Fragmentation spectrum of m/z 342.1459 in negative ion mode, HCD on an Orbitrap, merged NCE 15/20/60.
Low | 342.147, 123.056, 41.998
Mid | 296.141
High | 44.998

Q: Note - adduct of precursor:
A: [M+HCOO]-
Q: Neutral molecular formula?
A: C17H19N3O2
Q: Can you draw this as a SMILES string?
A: C(=O)(NCC1CC1c1ccccc1)c1cc(C(N)=O)cn1C
